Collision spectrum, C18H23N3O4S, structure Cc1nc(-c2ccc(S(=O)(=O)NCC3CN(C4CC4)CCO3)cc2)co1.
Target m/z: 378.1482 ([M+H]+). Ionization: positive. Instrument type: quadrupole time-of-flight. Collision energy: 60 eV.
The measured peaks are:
89.039	399
103.055	67
116.050	88	C8H6N+
117.034	120
126.092	196	C7H12NO+
130.066	51	C9H8N+
146.061	137	C9H8NO+
158.061	999	C10H8NO+
CCS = 196.8
